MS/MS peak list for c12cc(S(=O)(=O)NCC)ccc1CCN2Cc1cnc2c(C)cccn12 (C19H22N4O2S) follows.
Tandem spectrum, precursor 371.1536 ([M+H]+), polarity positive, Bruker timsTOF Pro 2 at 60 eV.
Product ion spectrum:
mass: 145.076; int: 100; label: C9H9N2+,
mass: 146.084; int: 55; label: C9H10N2+,
mass: 133.077; int: 40; label: C8H9N2+,
mass: 131.072; int: 36; label: C9H9N+,
mass: 239.086; int: 17,
mass: 130.066; int: 15; label: C9H8N+,
mass: 93.058; int: 9,
mass: 92.050; int: 8,
mass: 118.066; int: 4; label: C8H8N+,
mass: 143.061; int: 3; label: C9H7N2+
CCS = 181.2
